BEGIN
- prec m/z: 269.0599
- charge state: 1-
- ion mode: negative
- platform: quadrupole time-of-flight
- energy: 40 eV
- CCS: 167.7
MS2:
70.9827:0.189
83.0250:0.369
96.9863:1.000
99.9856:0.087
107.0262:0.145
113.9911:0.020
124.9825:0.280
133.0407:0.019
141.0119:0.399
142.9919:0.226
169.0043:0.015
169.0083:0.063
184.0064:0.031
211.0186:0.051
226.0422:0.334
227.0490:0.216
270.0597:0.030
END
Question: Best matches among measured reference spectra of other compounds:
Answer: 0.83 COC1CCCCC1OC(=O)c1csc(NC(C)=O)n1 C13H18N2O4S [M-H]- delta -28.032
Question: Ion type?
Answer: [M-H]-
Question: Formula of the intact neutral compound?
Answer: C11H14N2O4S
Question: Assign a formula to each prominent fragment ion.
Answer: 226.0422 C9H10N2O3S-; 141.0119 C5H5N2OS-; 96.9863 C3HN2S-
Question: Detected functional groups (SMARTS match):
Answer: ester; amide; methoxy; thiazole
Question: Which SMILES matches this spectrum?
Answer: COC1CC(OC(=O)c2csc(NC(C)=O)n2)C1
